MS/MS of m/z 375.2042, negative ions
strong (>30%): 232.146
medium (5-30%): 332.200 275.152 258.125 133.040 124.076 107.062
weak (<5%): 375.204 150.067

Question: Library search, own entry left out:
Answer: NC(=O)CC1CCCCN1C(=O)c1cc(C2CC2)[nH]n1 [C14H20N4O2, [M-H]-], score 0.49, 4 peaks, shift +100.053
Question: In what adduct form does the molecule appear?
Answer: [M-H]-
Question: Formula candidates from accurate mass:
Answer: C19H28N4O4 (+1.1 ppm), C20H24N8 (-2.4 ppm), C15H24N10O2 (+8.3 ppm); 44 CHNOPSFCl formulas within 10 ppm
Question: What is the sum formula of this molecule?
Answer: C19H28N4O4
Question: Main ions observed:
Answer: 332.200 C18H26N3O3-; 275.152 C14H19N4O2-; 258.125 C14H16N3O2-; 232.146 C13H18N3O-; 150.067 C7H8N3O-; 133.040 C7H5N2O-; 124.076 C7H10NO-; 107.062 C6H7N2-
Question: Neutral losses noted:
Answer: CHNO (isocyanic acid) to 332.200, C5H8O2 (a Boc group, as isobutene + CO2) to 275.152
Question: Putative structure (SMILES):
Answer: CC1C(C(=O)Nc2cccc(NC(N)=O)c2)CCCN1C(=O)OC(C)(C)C
Question: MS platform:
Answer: Bruker timsTOF Pro 2
Question: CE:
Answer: 40 eV
Question: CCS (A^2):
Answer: 201.9
